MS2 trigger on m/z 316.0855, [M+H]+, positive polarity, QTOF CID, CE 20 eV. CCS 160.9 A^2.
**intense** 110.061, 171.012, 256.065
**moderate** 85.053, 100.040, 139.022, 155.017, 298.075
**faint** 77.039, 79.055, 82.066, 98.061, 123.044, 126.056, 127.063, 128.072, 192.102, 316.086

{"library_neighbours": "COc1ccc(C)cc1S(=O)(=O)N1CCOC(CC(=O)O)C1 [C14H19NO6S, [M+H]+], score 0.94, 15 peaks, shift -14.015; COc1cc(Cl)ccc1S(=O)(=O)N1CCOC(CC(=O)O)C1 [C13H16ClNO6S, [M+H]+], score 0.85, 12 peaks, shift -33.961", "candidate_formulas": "C13H17NO6S (+1.8 ppm), C15H14N3O3P (+3.0 ppm), C11H14ClF4N3O (+6.6 ppm), C19H10FN3O (-8.1 ppm), C17H17NOS2 (+9.7 ppm); 56 CHNOPSFCl formulas within 10 ppm", "formula": "C13H17NO6S", "fragments": "298.075 C13H16NO5S+; 256.065 C11H14NO4S+; 171.012 C7H7O3S+; 155.017 C7H7O2S+; 110.061 C6H8NO+; 100.040 C4H6NO2+; 85.053 C4H7NO+; 82.066 C5H8N+", "rdbe": "6", "groups": "carboxylic acid; methoxy; sulfonamide; benzene ring; morpholine", "smiles": "COc1ccccc1S(=O)(=O)N1CCOC(CC(=O)O)C1", "name": "2-[4-(2-methoxybenzenesulfonyl)morpholin-2-yl]acetic acid"}
